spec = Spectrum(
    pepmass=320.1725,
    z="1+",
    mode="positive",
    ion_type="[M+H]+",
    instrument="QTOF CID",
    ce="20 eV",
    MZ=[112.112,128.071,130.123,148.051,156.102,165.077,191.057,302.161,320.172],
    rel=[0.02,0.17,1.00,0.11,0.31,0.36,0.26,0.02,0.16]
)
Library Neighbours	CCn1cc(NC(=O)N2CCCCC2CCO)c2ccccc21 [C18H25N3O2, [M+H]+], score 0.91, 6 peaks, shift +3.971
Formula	C15H21N5O3
Groups	alcohol, urea, piperidine, furan
Smiles	O=C(NCc1nc(-c2ccco2)n[nH]1)N1CCCCC1CCO
Name	N-{[3-(furan-2-yl)-1H-1,2,4-triazol-5-yl]methyl}-2-(2-hydroxyethyl)piperidine-1-carboxamide
